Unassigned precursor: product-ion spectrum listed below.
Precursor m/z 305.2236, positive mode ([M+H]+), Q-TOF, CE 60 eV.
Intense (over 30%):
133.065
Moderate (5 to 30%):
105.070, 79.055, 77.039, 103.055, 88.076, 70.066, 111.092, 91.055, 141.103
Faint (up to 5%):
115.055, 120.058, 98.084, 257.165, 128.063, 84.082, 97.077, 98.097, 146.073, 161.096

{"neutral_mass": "304.2151", "fragments": "133.065 C9H9O+, 105.070 C8H9+, 79.055 C6H7+", "diagnostic_ions": "91.055 = benzyl/tropylium, 77.039 = phenyl", "formula": "C18H28N2O2", "name": "2-{4-[3-(2,3-dihydro-1-benzofuran-5-yl)propyl]-2-methylpiperazin-1-yl}ethan-1-ol", "smiles": "CC1CN(CCCc2ccc3c(c2)CCO3)CCN1CCO"}
